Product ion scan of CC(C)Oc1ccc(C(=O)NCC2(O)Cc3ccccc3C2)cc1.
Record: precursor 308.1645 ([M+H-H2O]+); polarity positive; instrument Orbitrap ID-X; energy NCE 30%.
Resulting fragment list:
- s (above 30% of base peak): 129.070 [C10H9+] 163.075 [C10H11O2+]
- m (5-30%): 121.028 [C7H5O2+]
